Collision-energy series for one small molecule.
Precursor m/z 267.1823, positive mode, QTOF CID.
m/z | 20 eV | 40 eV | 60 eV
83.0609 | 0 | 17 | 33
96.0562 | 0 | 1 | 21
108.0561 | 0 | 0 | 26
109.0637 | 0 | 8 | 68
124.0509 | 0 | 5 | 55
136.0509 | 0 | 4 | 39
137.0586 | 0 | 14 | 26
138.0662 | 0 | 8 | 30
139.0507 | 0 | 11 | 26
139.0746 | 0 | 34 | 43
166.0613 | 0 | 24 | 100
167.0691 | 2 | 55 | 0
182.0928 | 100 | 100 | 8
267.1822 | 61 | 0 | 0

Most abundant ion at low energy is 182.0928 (C8H12N3O2+); at high energy it is 166.0613 (C7H8N3O2+).
adduct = [M+H]+
fragments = 182.0928 C8H12N3O2+; 167.0691 C7H9N3O2+; 166.0613 C7H8N3O2+; 139.0507 C6H7N2O2+; 138.0662 C6H8N3O+; 136.0509 C6H6N3O+; 124.0509 C5H6N3O+; 108.0561 C5H6N3+
formula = C13H22N4O2
smiles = COc1cc(OC)nc(N2CCN(C(C)C)CC2)n1
